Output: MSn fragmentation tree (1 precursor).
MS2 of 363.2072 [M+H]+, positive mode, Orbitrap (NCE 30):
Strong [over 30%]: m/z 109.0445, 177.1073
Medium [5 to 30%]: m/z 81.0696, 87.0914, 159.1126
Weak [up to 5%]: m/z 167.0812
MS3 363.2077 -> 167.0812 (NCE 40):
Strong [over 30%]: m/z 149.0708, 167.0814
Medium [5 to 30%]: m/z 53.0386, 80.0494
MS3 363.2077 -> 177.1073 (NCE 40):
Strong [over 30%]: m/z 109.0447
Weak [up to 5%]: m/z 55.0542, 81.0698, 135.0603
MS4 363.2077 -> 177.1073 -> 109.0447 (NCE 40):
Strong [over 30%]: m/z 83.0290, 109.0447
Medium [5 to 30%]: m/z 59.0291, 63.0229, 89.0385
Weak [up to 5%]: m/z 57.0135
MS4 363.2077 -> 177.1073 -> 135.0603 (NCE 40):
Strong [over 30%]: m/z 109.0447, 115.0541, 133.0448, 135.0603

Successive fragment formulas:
C20H28FN2O3+ -(C12H17FO)-> C8H11N2O2+
C20H28FN2O3+ -(C8H14N2O3)-> C12H14F+ -(C5H8)-> C7H6F+
C20H28FN2O3+ -(C8H14N2O3)-> C12H14F+ -(C3H6)-> C9H8F+
formula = C20H27FN2O3
smiles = CC(O)C(=O)N1CCN(C(=O)C2(c3ccc(F)cc3)CCCCC2)CC1
